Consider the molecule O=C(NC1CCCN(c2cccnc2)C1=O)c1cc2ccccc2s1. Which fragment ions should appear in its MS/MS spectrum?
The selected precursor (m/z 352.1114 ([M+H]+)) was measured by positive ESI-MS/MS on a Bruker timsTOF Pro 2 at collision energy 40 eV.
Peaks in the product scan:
[94.0529,0.05] "C5H6N2+"|[96.0450,0.04] "C5H6NO+"|[119.0611,0.03] "C7H7N2+"|[120.0595,0.04]|[132.0709,0.03]|[133.0115,0.05] "C8H5S+"|[147.0927,0.66] "C9H11N2+"|[149.1082,0.03] "C9H13N2+"|[161.0064,1.00] "C9H5OS+"|[175.0875,0.04] "C10H11N2O+"|[190.0981,0.03] "C10H12N3O+"|[191.1062,0.14]|[278.0752,0.07] "C16H12N3S+"|[306.0718,0.13] "C17H12N3OS+"|[334.1011,0.04] "C19H16N3OS+"|[352.1123,0.09] "C19H18N3O2S+"
CCS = 189.5
